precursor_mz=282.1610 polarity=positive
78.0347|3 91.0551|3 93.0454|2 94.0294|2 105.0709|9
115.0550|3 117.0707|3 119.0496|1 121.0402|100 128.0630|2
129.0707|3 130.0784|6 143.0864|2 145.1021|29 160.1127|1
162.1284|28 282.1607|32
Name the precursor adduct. [M+H]+
Possible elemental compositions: C14H20FN3O2 (-0.8 ppm), C17H19N3O (+3.2 ppm), C7H20FN9S (-3.3 ppm), C14H23N3OS (-8.7 ppm); 14 CHNOPSFCl formulas within 10 ppm
Give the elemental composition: C17H19N3O
Assign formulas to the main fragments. 162.1284 C11H16N+, 145.1021 C11H13+, 130.0784 C10H10+, 121.0402 C6H5N2O+, 105.0709 C8H9+
Hallmark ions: 91.0551 = benzyl/tropylium
Which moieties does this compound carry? urea; benzene ring; pyridine; pyrrolidine
Deduced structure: Cc1cccc(C2CCCN2C(=O)Nc2cccnc2)c1
MS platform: Bruker timsTOF Pro 2
Energy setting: stepped 20/40/60 eV
CCS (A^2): 170.2
